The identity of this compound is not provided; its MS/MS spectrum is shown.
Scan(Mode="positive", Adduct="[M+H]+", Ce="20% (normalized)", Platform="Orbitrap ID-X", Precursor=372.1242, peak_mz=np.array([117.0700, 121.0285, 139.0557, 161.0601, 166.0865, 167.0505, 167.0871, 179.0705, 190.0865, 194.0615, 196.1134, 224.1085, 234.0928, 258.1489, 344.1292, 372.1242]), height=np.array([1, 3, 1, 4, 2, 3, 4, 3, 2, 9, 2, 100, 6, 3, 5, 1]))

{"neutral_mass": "371.1169", "precursor_ion": "C20H19FNO5+", "fragments": "234.0928 C13H13FNO2+; 224.1085 C12H15FNO2+; 194.0615 C10H9FNO2+", "formula": "C20H18FNO5", "rdbe": "12", "groups": "imide, ketone, methoxy, benzene ring, aryl fluoride", "smiles": "CCC1Oc2ccccc2C(=O)N(CC(=O)c2cc(F)ccc2OC)C1=O"}
